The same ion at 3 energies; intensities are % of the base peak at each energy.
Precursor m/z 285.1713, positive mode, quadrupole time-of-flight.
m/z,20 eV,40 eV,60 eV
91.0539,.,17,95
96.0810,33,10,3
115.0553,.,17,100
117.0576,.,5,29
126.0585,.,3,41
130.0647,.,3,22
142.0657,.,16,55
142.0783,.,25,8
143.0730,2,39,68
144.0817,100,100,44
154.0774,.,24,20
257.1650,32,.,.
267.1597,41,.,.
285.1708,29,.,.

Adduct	[M+H]+
Formula	C16H20N4O
Smiles	Cc1ccccc1-n1cc(CN2CC(O)C3(CC3)C2)nn1
Name	5-{[1-(2-methylphenyl)-1H-1,2,3-triazol-4-yl]methyl}-5-azaspiro[2.4]heptan-7-ol
